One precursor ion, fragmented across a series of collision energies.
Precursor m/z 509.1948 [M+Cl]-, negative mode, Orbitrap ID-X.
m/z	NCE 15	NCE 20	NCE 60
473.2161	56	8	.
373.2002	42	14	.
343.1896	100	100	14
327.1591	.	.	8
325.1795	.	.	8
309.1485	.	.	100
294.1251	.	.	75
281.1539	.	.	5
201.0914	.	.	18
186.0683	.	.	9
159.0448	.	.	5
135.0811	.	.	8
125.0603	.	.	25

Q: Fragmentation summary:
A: 473.2161 C26H33O8-, 294.1251 C19H18O3-, 201.0914 C13H13O2-, 125.0603 C7H9O2-
Q: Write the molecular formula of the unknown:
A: C26H34O8
Q: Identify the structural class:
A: Pregnane steroids
Q: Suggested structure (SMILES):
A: CC1CC2C(C(O)CC3(C)C2CCC3(O)C(=O)COC(=O)CCC(=O)O)C2(C)C=CC(=O)C=C12
Q: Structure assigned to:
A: Methylprednisolone hemisuccinate
